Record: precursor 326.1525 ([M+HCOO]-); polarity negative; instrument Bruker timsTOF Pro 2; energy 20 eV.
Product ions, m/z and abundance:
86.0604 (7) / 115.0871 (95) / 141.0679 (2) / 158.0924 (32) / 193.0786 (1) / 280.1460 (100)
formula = C14H20FN3O2
smiles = CC(C)(CNC(=O)NCCc1ccc(F)cc1)C(N)=O
